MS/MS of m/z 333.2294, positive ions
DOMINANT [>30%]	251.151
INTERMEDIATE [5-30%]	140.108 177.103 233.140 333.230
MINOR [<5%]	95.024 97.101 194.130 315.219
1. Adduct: [M+H]+
2. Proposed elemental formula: C18H28N4O2
3. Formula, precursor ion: C18H29N4O2+
4. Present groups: amide; lactam; pyrazole
5. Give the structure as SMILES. CCC1(CC)CNC(=O)C1NC(=O)c1ccn(C2CCCCC2)n1
6. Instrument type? Bruker timsTOF Pro 2
7. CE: 20 eV
8. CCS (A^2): 185.1
